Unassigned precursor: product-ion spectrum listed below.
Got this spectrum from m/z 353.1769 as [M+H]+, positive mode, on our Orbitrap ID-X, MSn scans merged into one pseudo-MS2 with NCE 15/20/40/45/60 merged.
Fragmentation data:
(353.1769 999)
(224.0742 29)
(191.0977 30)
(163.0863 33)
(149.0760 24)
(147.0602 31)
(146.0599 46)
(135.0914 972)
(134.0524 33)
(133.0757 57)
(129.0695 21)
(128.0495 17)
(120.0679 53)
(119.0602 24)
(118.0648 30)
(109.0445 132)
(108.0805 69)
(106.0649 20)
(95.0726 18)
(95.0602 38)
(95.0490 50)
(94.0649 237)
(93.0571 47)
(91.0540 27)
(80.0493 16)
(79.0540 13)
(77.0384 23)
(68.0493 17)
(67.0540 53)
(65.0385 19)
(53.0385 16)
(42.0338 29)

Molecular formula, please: C20H21FN4O
What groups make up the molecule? benzene ring; pyrazole; aryl fluoride
Proposed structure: C1(c2nc(C3(c4cc(F)ccc4C)CC3)no2)CCc2cnn(C)c2C1
